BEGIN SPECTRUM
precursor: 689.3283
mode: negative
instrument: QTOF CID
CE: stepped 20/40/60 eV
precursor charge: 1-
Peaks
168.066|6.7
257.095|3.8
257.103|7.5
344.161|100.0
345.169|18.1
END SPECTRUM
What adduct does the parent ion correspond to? [2M-H]-
Mass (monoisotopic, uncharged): 345.1689
Top-ranked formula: C18H23N3O4
Proposed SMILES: COCCN1CC(C(=O)Nc2ccc3c(c2)CCC(=O)N3C)CC1=O
